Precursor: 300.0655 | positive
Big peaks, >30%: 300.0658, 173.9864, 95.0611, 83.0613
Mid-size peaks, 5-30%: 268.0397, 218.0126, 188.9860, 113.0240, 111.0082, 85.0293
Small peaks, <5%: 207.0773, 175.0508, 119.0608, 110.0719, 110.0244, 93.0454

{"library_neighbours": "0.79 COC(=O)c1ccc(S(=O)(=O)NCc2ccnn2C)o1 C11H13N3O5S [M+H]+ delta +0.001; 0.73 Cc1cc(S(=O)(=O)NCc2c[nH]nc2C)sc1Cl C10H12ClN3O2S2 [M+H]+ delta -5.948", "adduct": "[M+H]+", "neutral_mass": "299.0576", "candidate_formulas": "C17H11F2NS (+0.7 ppm), C6H12Cl2FN9 (+1.8 ppm), C11H13N3O5S (+2.1 ppm); 52 CHNOPSFCl formulas within 10 ppm", "formula": "C11H13N3O5S", "groups": "ester, methoxy, sulfonamide, furan, pyrazole", "smiles": "COC(=O)c1ccc(S(=O)(=O)NCc2c[nH]nc2C)o1", "name": "methyl 5-{[(3-methyl-1H-pyrazol-4-yl)methyl]sulfamoyl}furan-2-carboxylate", "instrument": "Bruker timsTOF Pro 2", "collision_energy": "20/40/60 eV combined", "ccs": "159.1"}
